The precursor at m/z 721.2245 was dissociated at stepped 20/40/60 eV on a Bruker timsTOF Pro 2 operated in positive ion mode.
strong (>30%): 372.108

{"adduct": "[2M+Na]+", "neutral_mass": "349.1175", "formula": "C18H15N5O3", "fragments": "372.108 C18H15N5NaO3+"}
